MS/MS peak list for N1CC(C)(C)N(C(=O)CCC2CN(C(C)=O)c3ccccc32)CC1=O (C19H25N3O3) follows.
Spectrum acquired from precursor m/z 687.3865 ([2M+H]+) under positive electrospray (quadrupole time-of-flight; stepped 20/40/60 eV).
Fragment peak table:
<Mz>129.1026 130.0653 172.0763 174.0922 216.1030 302.1881 344.1987</Mz>
<rel>0.05 0.10 0.07 0.16 0.11 0.04 1.00</rel>
